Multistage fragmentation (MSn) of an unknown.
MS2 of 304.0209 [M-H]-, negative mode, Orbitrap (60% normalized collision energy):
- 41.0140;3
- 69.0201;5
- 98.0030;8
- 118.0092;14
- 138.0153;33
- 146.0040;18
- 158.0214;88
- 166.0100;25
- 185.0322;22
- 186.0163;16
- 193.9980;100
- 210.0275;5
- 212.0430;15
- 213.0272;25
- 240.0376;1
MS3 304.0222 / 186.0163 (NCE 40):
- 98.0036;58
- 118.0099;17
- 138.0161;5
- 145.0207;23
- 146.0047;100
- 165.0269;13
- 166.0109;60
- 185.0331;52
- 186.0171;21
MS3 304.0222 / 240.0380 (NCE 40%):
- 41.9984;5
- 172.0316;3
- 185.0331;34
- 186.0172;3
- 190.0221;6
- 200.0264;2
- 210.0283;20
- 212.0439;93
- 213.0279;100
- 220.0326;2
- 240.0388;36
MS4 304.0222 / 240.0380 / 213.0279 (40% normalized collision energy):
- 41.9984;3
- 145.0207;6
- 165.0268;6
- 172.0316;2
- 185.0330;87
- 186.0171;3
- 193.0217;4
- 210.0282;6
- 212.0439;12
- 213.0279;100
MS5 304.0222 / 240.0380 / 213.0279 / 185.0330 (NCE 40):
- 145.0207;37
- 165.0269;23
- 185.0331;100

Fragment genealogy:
C10H6ClF3N5O-, minus C2H3ClN4 gives C8H3F3NO-
1. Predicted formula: C10H7ClF3N5O
2. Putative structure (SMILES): O=C(Cn1cnnn1)Nc1cc(C(F)(F)F)ccc1Cl
